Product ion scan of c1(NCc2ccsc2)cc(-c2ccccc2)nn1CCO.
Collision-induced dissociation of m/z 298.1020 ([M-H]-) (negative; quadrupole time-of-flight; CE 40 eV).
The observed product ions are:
strong (>30%): 82.9969 157.0669
medium (5-30%): 143.0612 168.0574 170.0723 172.0882 184.0881 194.0730 196.0879 252.0599 253.0680 254.0758
CCS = 175.0
